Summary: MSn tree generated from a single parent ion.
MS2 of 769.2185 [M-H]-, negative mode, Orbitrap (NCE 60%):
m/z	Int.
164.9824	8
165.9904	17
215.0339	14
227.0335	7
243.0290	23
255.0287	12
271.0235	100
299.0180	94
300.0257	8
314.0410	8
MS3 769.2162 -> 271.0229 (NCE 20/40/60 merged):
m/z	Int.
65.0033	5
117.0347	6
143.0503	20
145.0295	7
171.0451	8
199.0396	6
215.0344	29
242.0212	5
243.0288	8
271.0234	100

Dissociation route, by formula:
C34H41O20- -(C20H34O14)-> C14H7O6-
formula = C34H42O20
smiles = C1(COC2OC(C)C(O)C(O)C2O)OC(Oc2c(-c3ccc(O)cc3)oc3cc(O)c(OC)c(O)c3c2=O)C(OC2OC(C)C(O)C(O)C2O)C(O)C1O
